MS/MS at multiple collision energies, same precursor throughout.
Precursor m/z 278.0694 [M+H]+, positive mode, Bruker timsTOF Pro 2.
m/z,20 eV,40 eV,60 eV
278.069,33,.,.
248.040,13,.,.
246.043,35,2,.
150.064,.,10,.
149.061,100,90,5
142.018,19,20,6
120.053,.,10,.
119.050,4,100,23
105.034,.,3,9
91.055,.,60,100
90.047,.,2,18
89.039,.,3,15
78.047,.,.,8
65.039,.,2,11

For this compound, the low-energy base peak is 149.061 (C9H9O2+) and the high-energy base peak is 91.055 (C7H7+).
Q: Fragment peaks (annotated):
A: 246.043 C12H9ClN3O+; 149.061 C9H9O2+; 142.018 C5H5ClN3+; 119.050 C8H7O+; 91.055 C7H7+; 90.047 C7H6+; 89.039 C7H5+
Q: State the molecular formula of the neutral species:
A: C13H12ClN3O2
Q: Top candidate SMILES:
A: COC(=O)c1cccc(CNc2ncc(Cl)cn2)c1
